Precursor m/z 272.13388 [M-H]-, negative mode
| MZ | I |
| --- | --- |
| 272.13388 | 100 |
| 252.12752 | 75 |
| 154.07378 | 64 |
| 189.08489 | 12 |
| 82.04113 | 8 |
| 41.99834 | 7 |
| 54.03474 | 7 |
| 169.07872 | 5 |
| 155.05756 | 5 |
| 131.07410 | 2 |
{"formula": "C11H17F2N5O", "fragments": "252.12752 C11H15FN5O-, 189.08489 C8H11F2N2O-, 154.07378 C5H8N5O-", "neutral_losses": "FH (hydrogen fluoride) to 252.12752", "smiles": "Cn1nncc1CNC(=O)NC1CCC(F)(F)CC1", "instrument": "Orbitrap ID-X", "collision_energy": "NCE 20"}
